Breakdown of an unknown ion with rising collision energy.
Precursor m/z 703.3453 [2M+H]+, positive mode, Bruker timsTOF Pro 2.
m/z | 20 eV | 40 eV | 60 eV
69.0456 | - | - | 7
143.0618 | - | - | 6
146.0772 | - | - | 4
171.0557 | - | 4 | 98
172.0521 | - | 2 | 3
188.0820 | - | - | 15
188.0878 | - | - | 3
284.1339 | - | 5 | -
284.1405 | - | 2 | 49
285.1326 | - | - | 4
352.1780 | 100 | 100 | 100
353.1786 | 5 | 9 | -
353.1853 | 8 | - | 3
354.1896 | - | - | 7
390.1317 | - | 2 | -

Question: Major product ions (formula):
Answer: 352.1780 C19H22N5O2+, 284.1405 C16H18N3O2+, 188.0820 C10H10N3O+, 171.0557 C10H7N2O+
Question: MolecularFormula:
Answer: C19H21N5O2
Question: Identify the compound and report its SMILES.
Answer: O=C(NC1CC(Cn2ccnc2)CC1O)c1ccc(-c2cn[nH]c2)cc1
